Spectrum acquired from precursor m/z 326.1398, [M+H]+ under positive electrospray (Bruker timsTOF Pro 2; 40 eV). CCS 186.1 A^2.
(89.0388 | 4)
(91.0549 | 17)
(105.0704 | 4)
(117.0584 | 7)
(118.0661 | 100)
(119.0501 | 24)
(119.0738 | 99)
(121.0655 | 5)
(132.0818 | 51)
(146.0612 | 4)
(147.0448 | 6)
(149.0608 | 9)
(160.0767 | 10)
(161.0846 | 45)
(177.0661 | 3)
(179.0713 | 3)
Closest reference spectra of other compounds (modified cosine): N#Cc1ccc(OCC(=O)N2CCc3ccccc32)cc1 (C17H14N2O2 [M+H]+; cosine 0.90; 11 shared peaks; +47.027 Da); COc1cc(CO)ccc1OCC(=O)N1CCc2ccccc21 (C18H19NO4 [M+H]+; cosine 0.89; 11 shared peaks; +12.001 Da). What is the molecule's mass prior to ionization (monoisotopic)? 325.1314. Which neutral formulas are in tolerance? C12H16F5N5 (-0.2 ppm), C19H19NO4 (+3.4 ppm), C11H21ClF5N3 (-5.8 ppm), C12H21F6NS (+8.1 ppm), C12H24FN3O2S2 (+9.6 ppm); 42 CHNOPSFCl formulas within 10 ppm. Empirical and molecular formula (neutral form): C19H19NO4. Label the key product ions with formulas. 161.0846 C10H11NO+, 160.0767 C10H10NO+, 149.0608 C9H9O2+, 132.0818 C9H10N+, 119.0738 C8H9N+, 119.0501 C8H7O+, 118.0661 C8H8N+, 91.0549 C7H7+. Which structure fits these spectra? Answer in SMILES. COC(=O)Cc1ccc(OCC(=O)N2CCc3ccccc32)cc1.
